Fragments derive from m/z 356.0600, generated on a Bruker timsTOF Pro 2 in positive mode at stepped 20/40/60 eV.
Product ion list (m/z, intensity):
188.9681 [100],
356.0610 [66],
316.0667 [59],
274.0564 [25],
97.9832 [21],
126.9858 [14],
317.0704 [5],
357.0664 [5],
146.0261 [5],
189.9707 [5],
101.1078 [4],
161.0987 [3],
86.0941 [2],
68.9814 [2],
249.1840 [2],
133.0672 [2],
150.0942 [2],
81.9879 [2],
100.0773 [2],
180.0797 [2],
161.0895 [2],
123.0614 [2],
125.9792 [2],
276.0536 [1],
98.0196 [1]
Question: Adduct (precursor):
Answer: [M+Na]+
Question: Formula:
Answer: C13H19NO5S2
Question: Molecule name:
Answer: 3-[1-(5-methanesulfonylthiophen-2-yl)-N-(2-methylpropyl)formamido]propanoic acid
Question: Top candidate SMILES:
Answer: CC(C)CN(CCC(=O)O)C(=O)c1ccc(S(C)(=O)=O)s1
